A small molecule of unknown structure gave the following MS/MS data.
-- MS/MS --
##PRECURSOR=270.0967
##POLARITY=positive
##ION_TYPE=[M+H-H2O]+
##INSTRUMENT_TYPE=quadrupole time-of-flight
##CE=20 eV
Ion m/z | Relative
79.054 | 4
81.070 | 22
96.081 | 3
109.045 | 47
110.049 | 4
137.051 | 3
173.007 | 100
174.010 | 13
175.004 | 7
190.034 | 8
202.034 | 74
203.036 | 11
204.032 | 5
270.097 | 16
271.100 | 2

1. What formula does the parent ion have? C13H17FNO2S+
2. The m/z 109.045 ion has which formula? C7H6F+
3. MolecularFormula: C13H18FNO3S
4. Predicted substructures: alcohol; sulfonamide; benzene ring; aryl fluoride
5. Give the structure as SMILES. Cc1cc(F)cc(S(=O)(=O)NCC2CCCC2O)c1
